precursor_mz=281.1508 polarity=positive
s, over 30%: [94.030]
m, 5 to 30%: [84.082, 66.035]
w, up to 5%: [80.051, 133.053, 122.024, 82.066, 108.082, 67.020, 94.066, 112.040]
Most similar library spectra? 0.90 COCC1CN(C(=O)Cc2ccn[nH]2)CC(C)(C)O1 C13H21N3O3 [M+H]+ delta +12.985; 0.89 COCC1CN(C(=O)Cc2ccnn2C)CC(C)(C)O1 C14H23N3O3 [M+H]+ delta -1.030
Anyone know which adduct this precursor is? [M+H]+
Monoisotopic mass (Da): 280.1423
Formulas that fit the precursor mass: C12H25O5P (-1.6 ppm), C13H25ClO4 (-2.2 ppm), C14H26ClFS (+2.7 ppm), C14H20N2O4 (+4.3 ppm), C12H17FN6O (-4.5 ppm); 18 CHNOPSFCl formulas within 10 ppm
Which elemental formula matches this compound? C14H20N2O4
Which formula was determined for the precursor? C14H21N2O4+
Name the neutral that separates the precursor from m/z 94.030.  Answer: C9H17NO3
Output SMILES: COCC1CN(C(=O)c2ncccc2O)CC(C)(C)O1
Instrument: Bruker timsTOF Pro 2
Which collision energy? 60 eV
